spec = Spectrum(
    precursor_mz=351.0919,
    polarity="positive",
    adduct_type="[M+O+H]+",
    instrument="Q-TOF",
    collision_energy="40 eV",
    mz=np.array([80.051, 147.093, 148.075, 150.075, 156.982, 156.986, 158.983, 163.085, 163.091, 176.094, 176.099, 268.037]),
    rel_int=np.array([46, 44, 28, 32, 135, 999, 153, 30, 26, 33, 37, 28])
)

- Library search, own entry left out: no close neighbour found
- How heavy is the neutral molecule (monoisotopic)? 334.0884
- Possible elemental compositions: C17H16ClFN2O2 (+3.8 ppm), C16H24Cl2OS (-8.3 ppm), C12H25Cl2O4P (+8.9 ppm); 91 CHNOPSFCl formulas within 10 ppm
- What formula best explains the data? C17H16ClFN2O2
- Main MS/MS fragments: 176.094 C10H12N2O+; 156.986 C7H3ClFO+
- To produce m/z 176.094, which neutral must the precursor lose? C7H5ClFO2
- Resolved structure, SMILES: c1ccc(C2OCCC2N(C)C(=O)c2ccc(F)cc2Cl)cn1
